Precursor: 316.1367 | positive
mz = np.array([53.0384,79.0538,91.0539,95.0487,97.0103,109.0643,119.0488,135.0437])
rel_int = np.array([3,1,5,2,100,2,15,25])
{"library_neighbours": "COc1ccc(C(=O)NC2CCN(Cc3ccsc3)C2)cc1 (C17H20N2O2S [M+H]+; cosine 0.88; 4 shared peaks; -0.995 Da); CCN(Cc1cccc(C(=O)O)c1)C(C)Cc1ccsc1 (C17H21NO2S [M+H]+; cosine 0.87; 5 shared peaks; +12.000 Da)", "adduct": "[M+H]+", "candidate_formulas": "C18H21NO2S (+0.4 ppm), C10H23ClFN5OS (-0.5 ppm), C13H16F3N5O (-4.0 ppm); 19 CHNOPSFCl formulas within 5 ppm", "formula": "C18H21NO2S", "smiles": "Cc1ccccc1C(=O)N(Cc1cccs1)C1CCOCC1", "instrument": "Orbitrap ID-X", "collision_energy": "60% (normalized)"}
